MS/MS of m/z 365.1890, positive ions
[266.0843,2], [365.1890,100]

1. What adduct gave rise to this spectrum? [M+H]+
2. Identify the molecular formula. C19H28N2O3S
3. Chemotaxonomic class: Benzoyl derivatives
4. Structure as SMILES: CC1CCCCN1C(=O)c1ccc(S(=O)(=O)N2CCCCC2C)cc1
5. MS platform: Orbitrap ID-X
6. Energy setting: 20% (normalized)
